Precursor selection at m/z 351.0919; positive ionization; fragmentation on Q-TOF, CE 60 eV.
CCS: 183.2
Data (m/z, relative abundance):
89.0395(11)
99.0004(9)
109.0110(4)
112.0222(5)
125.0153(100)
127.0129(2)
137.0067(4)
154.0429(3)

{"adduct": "[M+H]+", "formula": "C17H19ClN2O2S", "smiles": "CC(=O)NC(CC(=O)N(C)Cc1cccc(Cl)c1)c1cccs1", "name": "N-[(3-chlorophenyl)methyl]-3-acetamido-N-methyl-3-(thiophen-2-yl)propanamide"}
